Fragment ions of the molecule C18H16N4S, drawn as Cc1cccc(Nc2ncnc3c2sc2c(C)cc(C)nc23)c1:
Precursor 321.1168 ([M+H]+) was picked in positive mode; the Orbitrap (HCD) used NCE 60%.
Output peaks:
91.054	26	C7H7+
107.073	26	C7H9N+
133.076	22
189.048	65
213.035	22	C11H7N3S+
214.043	44	C11H8N3S+
305.086	23	C17H13N4S+
321.117	100	C18H17N4S+
